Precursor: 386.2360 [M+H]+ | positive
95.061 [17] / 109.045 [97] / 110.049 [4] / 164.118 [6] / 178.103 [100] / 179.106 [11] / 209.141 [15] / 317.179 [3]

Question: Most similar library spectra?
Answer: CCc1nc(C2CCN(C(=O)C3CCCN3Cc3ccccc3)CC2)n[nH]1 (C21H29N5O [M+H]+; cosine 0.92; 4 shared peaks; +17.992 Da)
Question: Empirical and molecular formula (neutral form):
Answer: C21H28FN5O
Question: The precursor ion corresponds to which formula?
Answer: C21H29FN5O+
Question: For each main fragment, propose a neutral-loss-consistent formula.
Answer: 209.141 C10H17N4O+, 178.103 C11H13FN+, 109.045 C7H6F+
Question: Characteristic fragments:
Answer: 109.045 = fluorobenzyl
Question: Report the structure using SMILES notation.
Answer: CC(C)c1nnc2n1CC(NC(=O)C1CCCN1Cc1ccc(F)cc1)CC2
Question: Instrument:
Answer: Bruker timsTOF Pro 2
Question: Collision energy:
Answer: 40 eV
Question: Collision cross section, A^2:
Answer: 187.1
